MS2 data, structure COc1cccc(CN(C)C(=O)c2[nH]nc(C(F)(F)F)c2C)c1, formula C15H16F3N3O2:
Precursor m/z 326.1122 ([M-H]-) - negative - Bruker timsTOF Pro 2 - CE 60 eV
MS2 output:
177.0270,"3"; 149.0328,"4"; 134.0617,"39"; 132.9911,"8"; 129.0271,"4"; 120.0460,"18"; 118.0306,"80"; 107.0512,"3"; 106.0428,"5"; 79.0313,"100"; 77.0159,"6"; 64.0074,"5"
CCS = 170.9
